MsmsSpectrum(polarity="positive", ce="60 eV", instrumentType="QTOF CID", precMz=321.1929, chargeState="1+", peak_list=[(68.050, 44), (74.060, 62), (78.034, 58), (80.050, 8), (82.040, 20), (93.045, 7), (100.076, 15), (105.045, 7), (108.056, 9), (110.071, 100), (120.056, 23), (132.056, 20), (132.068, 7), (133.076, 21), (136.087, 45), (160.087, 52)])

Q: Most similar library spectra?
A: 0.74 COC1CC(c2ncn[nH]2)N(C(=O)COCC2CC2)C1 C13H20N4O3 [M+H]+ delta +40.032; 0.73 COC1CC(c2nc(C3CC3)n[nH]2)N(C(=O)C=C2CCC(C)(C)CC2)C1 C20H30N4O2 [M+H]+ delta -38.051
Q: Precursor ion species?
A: [M+H]+
Q: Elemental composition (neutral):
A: C16H24N4O3
Q: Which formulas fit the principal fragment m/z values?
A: 160.087 C9H10N3+; 136.087 C7H10N3+; 133.076 C8H9N2+; 120.056 C6H6N3+; 110.071 C5H8N3+; 78.034 C5H4N+; 74.060 C3H8NO+; 68.050 C4H6N+
Q: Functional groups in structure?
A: amide; methoxy; pyrrolidine
Q: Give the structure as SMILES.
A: COC1CC(c2nc(C3CC3)n[nH]2)N(C(=O)COCC2CC2)C1
